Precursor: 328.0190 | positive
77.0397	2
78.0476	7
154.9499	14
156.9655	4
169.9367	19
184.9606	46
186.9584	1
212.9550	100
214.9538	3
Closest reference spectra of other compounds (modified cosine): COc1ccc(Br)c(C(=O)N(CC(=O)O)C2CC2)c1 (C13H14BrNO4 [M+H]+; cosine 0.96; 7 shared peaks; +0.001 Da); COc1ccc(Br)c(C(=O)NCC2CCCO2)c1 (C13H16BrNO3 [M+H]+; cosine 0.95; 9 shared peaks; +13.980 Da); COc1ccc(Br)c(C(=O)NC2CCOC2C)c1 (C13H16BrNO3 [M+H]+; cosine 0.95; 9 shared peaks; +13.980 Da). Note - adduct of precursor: [M+H]+. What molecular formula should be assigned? C13H14BrNO4. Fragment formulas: 212.9550 C8H6BrO2+; 184.9606 C7H6BrO+; 169.9367 C6H3BrO+. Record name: (2R)-1-(2-bromo-5-methoxybenzoyl)pyrrolidine-2-carboxylic acid. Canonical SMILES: COc1ccc(Br)c(C(=O)N2CCCC2C(=O)O)c1. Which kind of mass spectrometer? Bruker timsTOF Pro 2. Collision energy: 40 eV. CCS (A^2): 160.4.
